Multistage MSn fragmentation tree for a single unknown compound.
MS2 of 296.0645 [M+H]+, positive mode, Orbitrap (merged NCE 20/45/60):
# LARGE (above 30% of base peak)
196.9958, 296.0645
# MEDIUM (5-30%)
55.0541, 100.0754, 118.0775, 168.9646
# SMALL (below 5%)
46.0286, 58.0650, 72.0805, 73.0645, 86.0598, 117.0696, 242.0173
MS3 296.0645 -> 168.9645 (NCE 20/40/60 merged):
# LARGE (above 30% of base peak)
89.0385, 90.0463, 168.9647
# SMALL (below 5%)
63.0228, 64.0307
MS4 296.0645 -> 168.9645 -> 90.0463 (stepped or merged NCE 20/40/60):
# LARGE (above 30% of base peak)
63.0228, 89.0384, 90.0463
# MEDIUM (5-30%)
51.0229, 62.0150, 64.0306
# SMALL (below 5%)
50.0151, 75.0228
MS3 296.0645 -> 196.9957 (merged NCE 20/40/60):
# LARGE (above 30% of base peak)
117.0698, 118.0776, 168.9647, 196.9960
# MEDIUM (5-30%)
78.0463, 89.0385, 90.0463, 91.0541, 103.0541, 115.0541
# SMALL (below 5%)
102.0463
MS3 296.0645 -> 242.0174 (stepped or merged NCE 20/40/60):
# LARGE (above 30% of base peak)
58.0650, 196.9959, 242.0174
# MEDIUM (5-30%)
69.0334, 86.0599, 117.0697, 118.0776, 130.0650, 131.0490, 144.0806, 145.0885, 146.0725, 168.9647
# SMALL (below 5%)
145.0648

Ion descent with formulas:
C14H19BrNO+ -(C5H9NO)-> C9H10Br+
C14H19BrNO+ -(C4H6)-> C10H13BrNO+
MolecularFormula:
C14H18BrNO
Q: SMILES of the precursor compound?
CC1(C)COC(C(C)(C)c2ccc(Br)cc2)=N1
